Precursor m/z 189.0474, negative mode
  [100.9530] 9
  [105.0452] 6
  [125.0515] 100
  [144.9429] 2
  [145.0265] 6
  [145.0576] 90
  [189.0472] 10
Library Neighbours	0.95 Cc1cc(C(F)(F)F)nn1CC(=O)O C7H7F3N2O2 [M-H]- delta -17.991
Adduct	[M-H]-
Formula	C7H8F2N2O2
Precursor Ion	C7H7F2N2O2-
Rdbe	4
Smiles	Cc1cc(C(F)F)nn1CC(=O)O
Instrument	Orbitrap ID-X
Collision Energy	NCE 20%
